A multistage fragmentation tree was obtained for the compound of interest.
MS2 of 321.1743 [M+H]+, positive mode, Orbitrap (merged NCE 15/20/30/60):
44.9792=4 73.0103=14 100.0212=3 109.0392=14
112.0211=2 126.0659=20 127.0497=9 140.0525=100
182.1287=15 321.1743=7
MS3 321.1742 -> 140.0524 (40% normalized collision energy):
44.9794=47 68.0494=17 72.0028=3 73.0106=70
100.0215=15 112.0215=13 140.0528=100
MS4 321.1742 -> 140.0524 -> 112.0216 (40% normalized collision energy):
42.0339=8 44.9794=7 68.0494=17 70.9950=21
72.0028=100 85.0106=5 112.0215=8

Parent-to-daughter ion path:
C16H25N4OS+ -(C9H15N3O)-> C7H10NS+ -(C2H4)-> C5H6NS+
{"formula": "C16H24N4OS", "smiles": "Cc1csc(C(C)(C)NC(=O)c2cc(C)n(C(C)(C)C)n2)n1", "name": "1-tert-butyl-5-methyl-N-[2-(4-methyl-1,3-thiazol-2-yl)propan-2-yl]-1H-pyrazole-3-carboxamide"}
